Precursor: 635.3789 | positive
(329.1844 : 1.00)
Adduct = [2M+Na]+
Formula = C17H26N2O3
Fragments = 329.1844 C17H26N2NaO3+
Instrument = Bruker timsTOF Pro 2
Collision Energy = 40 eV
Ccs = 257.4
